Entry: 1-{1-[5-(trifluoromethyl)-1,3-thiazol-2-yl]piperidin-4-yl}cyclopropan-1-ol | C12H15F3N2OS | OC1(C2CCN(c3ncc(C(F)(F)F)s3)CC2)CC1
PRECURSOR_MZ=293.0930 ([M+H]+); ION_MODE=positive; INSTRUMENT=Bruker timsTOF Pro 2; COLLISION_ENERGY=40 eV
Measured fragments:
> 30 %: 181.005 [C5H4F3N2S+]
5–30 %: 79.054 [C6H7+] / 91.054 [C7H7+] / 107.085 [C8H11+] / 153.994 [C4H3F3NS+] / 169.005 [C4H4F3N2S+] / 178.989 [C5H2F3N2S+] / 183.000 / 207.020 [C7H6F3N2S+] / 233.036 [C9H8F3N2S+] / 275.082 [C12H14F3N2S+] / 293.094 [C12H16F3N2OS+]
≤ 5 %: 77.039 [C6H5+] / 219.021 [C8H6F3N2S+] / 221.036 [C8H8F3N2S+] / 246.044 [C10H9F3N2S+]
Collision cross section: 161.1
